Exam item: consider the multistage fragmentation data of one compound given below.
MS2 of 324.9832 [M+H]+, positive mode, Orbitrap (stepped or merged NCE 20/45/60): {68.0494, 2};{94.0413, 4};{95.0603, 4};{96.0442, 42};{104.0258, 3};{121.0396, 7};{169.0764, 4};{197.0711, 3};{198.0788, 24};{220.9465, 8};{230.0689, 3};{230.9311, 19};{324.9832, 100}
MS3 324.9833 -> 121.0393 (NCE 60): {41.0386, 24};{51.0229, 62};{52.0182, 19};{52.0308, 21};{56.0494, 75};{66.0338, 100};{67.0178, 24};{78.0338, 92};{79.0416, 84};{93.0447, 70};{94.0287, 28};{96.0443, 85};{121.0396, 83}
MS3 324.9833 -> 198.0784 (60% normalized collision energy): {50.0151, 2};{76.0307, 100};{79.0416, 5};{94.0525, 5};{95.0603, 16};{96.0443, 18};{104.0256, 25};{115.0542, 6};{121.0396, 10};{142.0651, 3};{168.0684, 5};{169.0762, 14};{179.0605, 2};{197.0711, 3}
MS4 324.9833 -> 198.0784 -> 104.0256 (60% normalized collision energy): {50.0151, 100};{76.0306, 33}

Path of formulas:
C12H10IN2O+ -(C6H5I)-> C6H5N2O+
C12H10IN2O+ -(I)-> C12H10N2O+ -(C5H6N2)-> C7H4O+
Formula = C12H9IN2O
Smiles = O=C(Nc1cccnc1)c1cccc(I)c1
Name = 3-iodo-N-(pyridin-3-yl)benzamide
